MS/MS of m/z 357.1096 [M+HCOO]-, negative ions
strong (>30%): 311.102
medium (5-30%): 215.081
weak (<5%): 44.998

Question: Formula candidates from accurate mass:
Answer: C9H18ClFN6O3 (+0.3 ppm), C17H16N2O4 (+1.3 ppm), C10H22ClN4O3P (-1.3 ppm), C9H17F5N2O4 (+1.8 ppm); 23 CHNOPSFCl formulas within 5 ppm
Question: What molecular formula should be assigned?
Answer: C17H16N2O4
Question: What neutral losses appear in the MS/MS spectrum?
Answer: CH2O2 (formic acid from the adduct) to 311.102
Question: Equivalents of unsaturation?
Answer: 11
Question: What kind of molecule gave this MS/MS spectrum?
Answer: Indoles
Question: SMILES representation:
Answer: COc1ccc2[nH]cc(CCNC(=O)c3cc(=O)cco3)c2c1
Question: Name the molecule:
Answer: Piromelatine
Question: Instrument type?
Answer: Orbitrap ID-X
Question: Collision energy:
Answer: 15% (normalized)
